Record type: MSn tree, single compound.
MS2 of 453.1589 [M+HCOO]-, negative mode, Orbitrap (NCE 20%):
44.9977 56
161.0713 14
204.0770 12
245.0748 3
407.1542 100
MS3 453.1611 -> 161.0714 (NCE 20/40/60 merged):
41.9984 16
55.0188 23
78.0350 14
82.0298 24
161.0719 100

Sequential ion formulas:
C23H25N4O4S- -(C14H16N2O3S)-> C9H9N2O-
So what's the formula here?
C22H24N4O2S
Structure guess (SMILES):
c1ccncc1CNC(=O)CCNC(=O)c1csc(-c2ccc(C(C)C)cc2)n1
